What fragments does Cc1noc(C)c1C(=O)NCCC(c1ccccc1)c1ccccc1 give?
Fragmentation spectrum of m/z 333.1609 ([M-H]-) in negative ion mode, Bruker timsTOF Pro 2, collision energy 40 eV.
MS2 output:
|| peak_mz || INTENSITY || Annotation ||
|| 167.0851 || 3 || C13H11- ||
|| 165.0714 || 5 || C13H9- ||
|| 139.0535 || 3 ||  ||
|| 139.0504 || 17 || C6H7N2O2- ||
|| 109.0396 || 2 || C5H5N2O- ||
|| 96.0459 || 100 || C5H6NO- ||
|| 78.0363 || 5 || C5H4N- ||
CCS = 187.6
